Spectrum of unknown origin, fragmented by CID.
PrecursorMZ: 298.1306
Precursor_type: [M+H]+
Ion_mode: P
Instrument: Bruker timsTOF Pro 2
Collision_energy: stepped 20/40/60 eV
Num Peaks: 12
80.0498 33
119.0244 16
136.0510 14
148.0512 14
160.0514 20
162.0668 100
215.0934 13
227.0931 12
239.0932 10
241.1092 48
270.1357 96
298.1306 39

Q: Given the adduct [M+H]+, what is the neutral mass? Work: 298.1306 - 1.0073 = 297.1233 Da.
Mass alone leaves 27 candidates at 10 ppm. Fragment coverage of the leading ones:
C12H16FN5O3 -1.3 ppm, 97%
C15H15N5O2 +2.5 ppm, 100%
C13H20N3O3P -3.0 ppm, 100%
C14H19NO6 +7.0 ppm, 96%
Equal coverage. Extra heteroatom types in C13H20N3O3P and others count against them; C15H15N5O2 stands (+2.5 ppm, RDBE 11).
Fragment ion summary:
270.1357 C14H16N5O+, loss of carbon monoxide (CO)
241.1092 C13H13N4O+, loss of C2H3NO
215.0934 C11H11N4O+, loss of C4H5NO
162.0668 C8H8N3O+, loss of C7H8N2O
160.0514 C8H6N3O+, loss of C7H10N2O
148.0512 C7H6N3O+, loss of C8H10N2O
136.0510 C6H6N3O+, loss of C9H10N2O
119.0244 C6H3N2O+, loss of C9H13N3O
80.0498 C5H6N+, loss of C10H10N4O2
Proposed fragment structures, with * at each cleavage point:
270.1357 *CN(CCN*)c1ccc(NC(=O)c2ccccn2)cn1
215.0934 *N(*)c1ccc(NC(=O)c2ccccn2)cn1
119.0244 *NC(=O)c1ccccn1
80.0498 *c1ccccn1
ID: O=C1CN(c2ccc(NC(=O)c3ccccn3)cn2)CCN1  FORMULA: C15H15N5O2
